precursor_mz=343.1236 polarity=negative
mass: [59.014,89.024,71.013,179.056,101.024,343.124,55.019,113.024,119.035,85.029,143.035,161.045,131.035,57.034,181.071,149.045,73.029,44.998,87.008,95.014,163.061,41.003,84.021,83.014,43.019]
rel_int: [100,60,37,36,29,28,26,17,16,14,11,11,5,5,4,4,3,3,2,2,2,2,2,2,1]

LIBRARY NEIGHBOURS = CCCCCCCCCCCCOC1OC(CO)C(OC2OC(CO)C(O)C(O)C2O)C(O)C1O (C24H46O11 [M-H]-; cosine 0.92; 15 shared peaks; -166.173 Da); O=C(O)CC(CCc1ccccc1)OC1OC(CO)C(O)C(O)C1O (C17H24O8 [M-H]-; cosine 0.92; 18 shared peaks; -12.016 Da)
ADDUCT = [M-H]-
NEUTRAL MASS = 344.1319
FORMULA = C12H24O11
DIAGNOSTIC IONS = 113.024 = hexuronic-acid or hexose ring fragment; 59.014 = acetate or sugar cross-ring ion
CLASS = Fatty acyl glycosides
SMILES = OCC(O)C(O)C(OC1OC(CO)C(O)C(O)C1O)C(O)CO
INSTRUMENT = Orbitrap ID-X, MSn scans merged into one pseudo-MS2
COLLISION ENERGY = NCE 20/30/40/60 merged
